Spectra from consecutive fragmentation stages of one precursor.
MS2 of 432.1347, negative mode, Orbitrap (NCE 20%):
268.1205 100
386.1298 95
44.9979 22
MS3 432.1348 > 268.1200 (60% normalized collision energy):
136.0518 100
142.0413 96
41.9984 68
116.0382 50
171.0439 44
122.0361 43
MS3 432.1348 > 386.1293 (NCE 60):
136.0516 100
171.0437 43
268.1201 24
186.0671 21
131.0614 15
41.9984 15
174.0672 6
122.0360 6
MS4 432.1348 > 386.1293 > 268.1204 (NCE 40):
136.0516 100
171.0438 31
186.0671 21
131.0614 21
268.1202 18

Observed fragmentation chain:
C19H22N5O5S- -(C5H8O4S)-> C14H14N5O-
C19H22N5O5S- -(CH2O2)-> C18H20N5O3S- -(C4H6O2S)-> C14H14N5O-
Ionized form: [M+HCOO]-
Provide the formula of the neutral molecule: C18H21N5O3S
Connectivity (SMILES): Cc1nn(C2CCS(=O)(=O)C2)c(C)c1NC(=O)c1ccc2c(c1)ncn2C
